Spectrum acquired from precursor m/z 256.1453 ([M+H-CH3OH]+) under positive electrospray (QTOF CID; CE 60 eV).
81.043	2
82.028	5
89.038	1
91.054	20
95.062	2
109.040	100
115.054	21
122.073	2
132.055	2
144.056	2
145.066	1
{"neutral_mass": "287.1634", "candidate_formulas": "C9H21N9S (+0.6 ppm), C16H21N3O2 (+3.0 ppm), C13H25N3O2S (-8.7 ppm); 15 CHNOPSFCl formulas within 10 ppm", "formula": "C16H21N3O2", "fragments": "115.054 C9H7+, 109.040 C5H5N2O+, 91.054 C7H7+", "diagnostic_ions": "91.054 = benzyl/tropylium", "name": "N-(1-methoxy-3-phenylpropan-2-yl)-N,1-dimethyl-1H-pyrazole-4-carboxamide", "smiles": "COCC(Cc1ccccc1)N(C)C(=O)c1cnn(C)c1"}
